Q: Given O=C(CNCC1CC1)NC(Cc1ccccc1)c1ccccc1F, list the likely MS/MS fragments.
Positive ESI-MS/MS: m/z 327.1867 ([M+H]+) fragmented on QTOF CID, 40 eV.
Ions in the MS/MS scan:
77.038|2 C6H5+ / 84.081|17 C5H10N+ / 101.039|6 C8H5+ / 103.054|24 C8H7+ / 121.045|38 C8H6F+ / 159.060|2 / 171.061|3 / 177.070|3 C14H9+ / 178.078|20 C14H10+ / 179.086|66
183.061|12 / 184.068|33 / 197.076|13 C14H10F+ / 199.092|100 C14H12F+ / 211.092|3
CCS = 179.6
